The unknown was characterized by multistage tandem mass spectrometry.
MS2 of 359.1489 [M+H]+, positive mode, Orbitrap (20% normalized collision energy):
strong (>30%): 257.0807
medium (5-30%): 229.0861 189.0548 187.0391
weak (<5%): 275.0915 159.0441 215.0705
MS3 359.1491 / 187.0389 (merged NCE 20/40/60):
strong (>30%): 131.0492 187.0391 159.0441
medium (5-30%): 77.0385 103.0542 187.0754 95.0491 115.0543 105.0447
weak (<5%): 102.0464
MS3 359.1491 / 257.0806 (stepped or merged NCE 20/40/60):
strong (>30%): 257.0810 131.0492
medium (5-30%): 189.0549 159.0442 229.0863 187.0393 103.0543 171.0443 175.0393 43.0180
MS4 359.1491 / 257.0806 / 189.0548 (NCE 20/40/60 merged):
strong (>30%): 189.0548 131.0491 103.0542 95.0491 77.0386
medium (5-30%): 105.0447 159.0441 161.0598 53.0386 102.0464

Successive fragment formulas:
C20H23O6+, minus C9H16O3 gives C11H7O3+
C20H23O6+, minus C5H10O2 gives C15H13O4+, minus C4H4O gives C11H9O3+
Q: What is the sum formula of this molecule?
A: C20H22O6
Q: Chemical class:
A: Phenylpropanoids and polyketides / Coumarins and derivatives
Q: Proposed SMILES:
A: C=C1COC(c2c(OC)ccc3ccc(=O)oc23)C1OC(=O)CC(C)C
